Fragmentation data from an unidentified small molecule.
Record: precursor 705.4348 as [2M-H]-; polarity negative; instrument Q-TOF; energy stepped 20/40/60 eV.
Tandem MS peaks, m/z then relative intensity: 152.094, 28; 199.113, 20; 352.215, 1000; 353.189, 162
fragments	352.215 C20H26N5O-
formula	C20H27N5O
rdbe	10
name	2-cyclopentyl-2-(2-methylphenyl)-1-[4-(2H-1,2,3,4-tetrazol-5-yl)piperidin-1-yl]ethan-1-one
smiles	Cc1ccccc1C(C(=O)N1CCC(c2nn[nH]n2)CC1)C1CCCC1
